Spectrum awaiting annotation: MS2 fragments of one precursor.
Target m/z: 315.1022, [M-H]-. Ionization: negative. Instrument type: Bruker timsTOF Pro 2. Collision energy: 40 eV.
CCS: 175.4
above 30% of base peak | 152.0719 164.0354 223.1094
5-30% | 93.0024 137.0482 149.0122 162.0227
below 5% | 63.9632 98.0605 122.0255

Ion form [M-H]-; neutral M computed as 315.1022 + 1.0073 = 316.1095.
Even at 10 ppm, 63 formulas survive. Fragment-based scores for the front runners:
C11H14F2N6O3 -0.2 ppm, 99%
C13H20N2O5S +0.6 ppm, 100%
C14H13FN6O2 +3.4 ppm, 99%
Second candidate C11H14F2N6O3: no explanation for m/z 63.9632. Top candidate C13H20N2O5S: O2S-.
With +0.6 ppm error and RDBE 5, C13H20N2O5S fits the fragments better than the alternatives.
Fragments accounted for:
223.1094 C11H15N2O3-, loss of C2H4O2S
164.0354 C8H6NO3-, loss of C5H13NO2S
162.0227 C5H8NO3S-, loss of C8H11NO2
152.0719 C8H10NO2-, loss of C5H9NO3S
137.0482 C7H7NO2-, loss of C6H12NO3S
93.0024 C2H5O2S-, loss of C11H14N2O3
63.9632 O2S-, loss of C13H19N2O3
Cleaved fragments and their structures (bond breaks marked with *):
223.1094 *N(C)CC(=O)Nc1cc(OC)cc(OC)c1
162.0227 *C(=O)CN(C)S(=O)(=O)CC
152.0719 *Nc1cc(OC)cc(OC)c1
93.0024 *S(=O)(=O)CC
Spectrum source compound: CCS(=O)(=O)N(C)CC(=O)Nc1cc(OC)cc(OC)c1, C13H20N2O5S.
